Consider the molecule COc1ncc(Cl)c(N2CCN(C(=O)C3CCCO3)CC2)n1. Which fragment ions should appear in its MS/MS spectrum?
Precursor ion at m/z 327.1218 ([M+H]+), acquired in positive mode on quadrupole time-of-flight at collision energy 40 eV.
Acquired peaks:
tall: 229.0859 186.0438 [C7H9ClN3O+] 98.0602 [C5H8NO+] | medium: 168.1024 [C9H14NO2+] 160.0277 [C5H7ClN3O+] 159.0324 172.0275 [C6H7ClN3O+] 327.1220 [C14H20ClN4O3+]
Ion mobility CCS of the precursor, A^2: 171.9
